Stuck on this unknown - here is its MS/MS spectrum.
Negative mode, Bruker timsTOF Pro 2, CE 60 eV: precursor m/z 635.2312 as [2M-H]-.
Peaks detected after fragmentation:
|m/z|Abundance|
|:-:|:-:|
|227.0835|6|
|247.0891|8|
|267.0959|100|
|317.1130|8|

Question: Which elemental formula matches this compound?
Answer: C14H17F3N2O3
Question: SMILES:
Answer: Cc1cc(=O)[nH]cc1C(=O)N1CCC(CO)(C(F)(F)F)CC1
Question: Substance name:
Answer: 5-[4-(hydroxymethyl)-4-(trifluoromethyl)piperidine-1-carbonyl]-4-methyl-1,2-dihydropyridin-2-one
